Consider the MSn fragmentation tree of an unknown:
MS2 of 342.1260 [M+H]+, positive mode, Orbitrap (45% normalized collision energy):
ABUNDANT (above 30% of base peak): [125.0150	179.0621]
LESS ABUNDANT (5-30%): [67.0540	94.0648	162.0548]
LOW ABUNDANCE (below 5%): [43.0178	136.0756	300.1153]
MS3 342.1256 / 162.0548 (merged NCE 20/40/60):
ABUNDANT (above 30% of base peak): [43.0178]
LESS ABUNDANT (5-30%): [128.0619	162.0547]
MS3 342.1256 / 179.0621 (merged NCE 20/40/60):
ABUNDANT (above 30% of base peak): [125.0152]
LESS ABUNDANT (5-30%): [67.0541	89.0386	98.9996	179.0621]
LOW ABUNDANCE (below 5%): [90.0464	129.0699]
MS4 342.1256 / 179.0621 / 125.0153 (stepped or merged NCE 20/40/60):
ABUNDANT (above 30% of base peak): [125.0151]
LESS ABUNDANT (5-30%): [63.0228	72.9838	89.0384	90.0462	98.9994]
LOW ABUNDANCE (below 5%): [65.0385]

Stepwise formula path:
C20H21ClNO2+, minus C11H13Cl gives C9H8NO2+
C20H21ClNO2+, minus C9H9NO2 gives C11H12Cl+, minus C4H6 gives C7H6Cl+
Question: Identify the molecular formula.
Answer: C20H20ClNO2
Question: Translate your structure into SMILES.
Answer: CC(=O)c1cccc(NC(=O)C2(c3ccc(Cl)cc3)CCCC2)c1
Question: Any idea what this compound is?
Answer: N-(3-acetylphenyl)-1-(4-chlorophenyl)cyclopentanecarboxamide
